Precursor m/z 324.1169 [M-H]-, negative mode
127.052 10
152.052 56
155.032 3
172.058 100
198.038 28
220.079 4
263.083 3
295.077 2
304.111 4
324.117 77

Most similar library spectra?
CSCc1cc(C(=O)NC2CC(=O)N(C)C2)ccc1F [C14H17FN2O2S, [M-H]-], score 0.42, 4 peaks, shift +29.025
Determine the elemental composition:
C15H17F2N3O3
Which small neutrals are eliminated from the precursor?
FH (hydrogen fluoride) to 304.111
Functional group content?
phenol; urea; benzene ring; aryl fluoride
What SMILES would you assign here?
CCc1onc(C)c1NC(=O)NCCc1c(F)cc(O)cc1F
Instrument:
Bruker timsTOF Pro 2
CE:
20 eV
Collision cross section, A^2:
170.9
